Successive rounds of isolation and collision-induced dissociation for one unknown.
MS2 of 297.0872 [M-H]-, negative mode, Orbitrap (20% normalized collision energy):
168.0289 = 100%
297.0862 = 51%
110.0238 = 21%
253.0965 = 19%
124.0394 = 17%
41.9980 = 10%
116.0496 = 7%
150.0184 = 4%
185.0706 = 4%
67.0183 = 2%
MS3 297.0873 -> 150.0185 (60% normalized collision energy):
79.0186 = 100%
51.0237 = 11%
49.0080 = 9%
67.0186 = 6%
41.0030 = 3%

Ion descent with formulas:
C16H13N2O4- -(C9H9NO)-> C7H4NO3-
formula	C16H14N2O4
smiles	O=C(NC(Cc1c[nH]c2ccccc12)C(=O)O)c1ccco1
name	2-[(Furan-2-carbonyl)-amino]-3-(1H-indol-3-yl)-propionic acid
